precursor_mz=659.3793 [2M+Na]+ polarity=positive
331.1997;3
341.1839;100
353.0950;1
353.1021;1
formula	C18H26N2O3
precursor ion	C36H52N4NaO6+
fragments	341.1839 C18H26N2NaO3+
instrument	Bruker timsTOF Pro 2
collision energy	20 eV
ccs	246.2
